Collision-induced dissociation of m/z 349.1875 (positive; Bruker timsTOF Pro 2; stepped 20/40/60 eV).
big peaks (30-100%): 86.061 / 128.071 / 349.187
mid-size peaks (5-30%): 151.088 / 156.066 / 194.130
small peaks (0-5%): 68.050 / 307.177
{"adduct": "[M+H]+", "candidate_formulas": "C9H26ClFN8O3 (+0.5 ppm), C17H24N4O4 (+1.3 ppm), C10H21FN10O3 (+5.8 ppm); 38 CHNOPSFCl formulas within 10 ppm", "formula": "C17H24N4O4", "smiles": "COc1ccnc(N2CCN(C(=O)C3CC(O)CN3C(C)=O)CC2)c1"}
